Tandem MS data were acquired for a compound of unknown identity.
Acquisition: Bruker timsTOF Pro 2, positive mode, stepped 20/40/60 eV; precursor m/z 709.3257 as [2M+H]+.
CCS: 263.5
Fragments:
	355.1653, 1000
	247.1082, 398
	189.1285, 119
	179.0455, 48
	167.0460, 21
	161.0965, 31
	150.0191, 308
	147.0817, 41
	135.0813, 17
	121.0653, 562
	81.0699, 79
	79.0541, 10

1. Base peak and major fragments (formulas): 355.1653 C20H23N2O4+; 247.1082 C13H15N2O3+; 121.0653 C8H9O+
2. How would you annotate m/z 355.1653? C20H23N2O4+
3. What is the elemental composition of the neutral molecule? C20H22N2O4
4. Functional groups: amide, methoxy, nitro, benzene ring
5. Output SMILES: COc1ccc(C2CCCCCN2C(=O)c2ccc([N+](=O)[O-])cc2)cc1
6. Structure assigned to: 2-(4-methoxyphenyl)-1-(4-nitrobenzoyl)azepane
